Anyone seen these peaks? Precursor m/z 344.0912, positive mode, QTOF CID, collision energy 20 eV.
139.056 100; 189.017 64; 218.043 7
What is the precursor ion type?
[M+H]+
Exact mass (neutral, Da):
343.0832
Elemental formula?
C16H13F4NO3
Functional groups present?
amide, methoxy, benzene ring, trifluoromethyl, aryl fluoride
2D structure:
COc1ccc(CNC(=O)c2ccccc2OC(F)(F)F)c(F)c1
What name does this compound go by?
N-[(2-fluoro-4-methoxyphenyl)methyl]-2-(trifluoromethoxy)benzamide
